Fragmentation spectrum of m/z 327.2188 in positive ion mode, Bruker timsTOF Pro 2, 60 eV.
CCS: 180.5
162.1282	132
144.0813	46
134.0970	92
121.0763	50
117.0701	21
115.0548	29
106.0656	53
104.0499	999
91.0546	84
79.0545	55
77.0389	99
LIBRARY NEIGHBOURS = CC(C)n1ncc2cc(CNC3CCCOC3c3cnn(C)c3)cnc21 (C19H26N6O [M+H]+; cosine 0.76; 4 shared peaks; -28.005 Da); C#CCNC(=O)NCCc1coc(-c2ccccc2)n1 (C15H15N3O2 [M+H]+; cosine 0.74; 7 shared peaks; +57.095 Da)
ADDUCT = [M+H]+
CANDIDATE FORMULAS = C19H26N4O (+2.6 ppm), C9H27FN10S (-3.0 ppm), C12H31N4O4P (+9.9 ppm); 20 CHNOPSFCl formulas within 10 ppm
FORMULA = C19H26N4O
DIAGNOSTIC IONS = 91.0546 = benzyl/tropylium; 77.0389 = phenyl
SMILES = CCN(CC)C(=O)C(c1ccccc1)N1CC(n2cc(C)cn2)C1
NAME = N,N-diethyl-2-[3-(4-methyl-1H-pyrazol-1-yl)azetidin-1-yl]-2-phenylacetamide
